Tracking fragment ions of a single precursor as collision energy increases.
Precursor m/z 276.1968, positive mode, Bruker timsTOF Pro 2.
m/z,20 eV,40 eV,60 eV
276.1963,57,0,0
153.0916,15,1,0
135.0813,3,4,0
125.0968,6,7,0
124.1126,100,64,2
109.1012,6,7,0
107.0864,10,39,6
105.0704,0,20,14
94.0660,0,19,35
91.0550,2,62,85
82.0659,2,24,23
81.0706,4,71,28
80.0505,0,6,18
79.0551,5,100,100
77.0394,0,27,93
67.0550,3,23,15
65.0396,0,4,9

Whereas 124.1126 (C8H14N+) is the most intense fragment under gentle conditions, 79.0551 (C6H7+) prevails under harsh ones.
{"adduct": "[M+H-H2O]+", "fragments": "153.0916 C9H13O2+; 124.1126 C8H14N+; 107.0864 C8H11+; 105.0704 C8H9+; 94.0660 C6H8N+; 91.0550 C7H7+; 82.0659 C5H8N+; 81.0706 C6H9+", "formula": "C17H27NO3", "smiles": "O=C(NCC(O)(C1CC1)C1CC1)C1CCOC2(CCC2)C1"}
